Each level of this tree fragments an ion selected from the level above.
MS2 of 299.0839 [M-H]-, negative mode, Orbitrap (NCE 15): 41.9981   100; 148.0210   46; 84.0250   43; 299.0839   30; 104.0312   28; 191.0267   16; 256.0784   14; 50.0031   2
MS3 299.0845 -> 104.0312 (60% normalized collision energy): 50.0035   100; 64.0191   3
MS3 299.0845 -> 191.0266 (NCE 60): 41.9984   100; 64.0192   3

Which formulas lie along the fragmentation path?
C13H13F2N2O4- -(C9H9NO4)-> C4H4F2N-
Formula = C13H14F2N2O4
Smiles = NC(=O)C(F)(F)C1(O)CN(C(=O)OCc2ccccc2)C1
